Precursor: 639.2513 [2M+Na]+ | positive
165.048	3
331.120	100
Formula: C14H20N4O2S
Rdbe: 7
Smiles: Cc1nc(CNC(=O)Nc2cc(C(C)(C)C)on2)sc1C
Instrument: Bruker timsTOF Pro 2
Collision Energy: 20 eV
Ccs: 269.8
